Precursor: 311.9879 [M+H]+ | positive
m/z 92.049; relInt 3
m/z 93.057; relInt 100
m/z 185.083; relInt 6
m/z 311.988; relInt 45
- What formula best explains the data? C12H10INO
- Major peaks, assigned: 185.083 C12H11NO+; 93.057 C6H7N+
- Identify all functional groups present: benzene ring, pyridine
- Can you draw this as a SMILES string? c1ccc(COc2ccc(I)cc2)cn1
- Proper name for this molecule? 3-(4-iodophenoxymethyl)pyridine
- MS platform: Orbitrap ID-X
- Energy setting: 20% (normalized)
